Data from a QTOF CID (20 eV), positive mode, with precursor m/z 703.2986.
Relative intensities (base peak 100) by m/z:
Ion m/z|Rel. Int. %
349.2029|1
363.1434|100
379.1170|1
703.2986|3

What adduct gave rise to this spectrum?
[2M+Na]+
Mass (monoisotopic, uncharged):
340.1535
Based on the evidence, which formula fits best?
C18H20N4O3
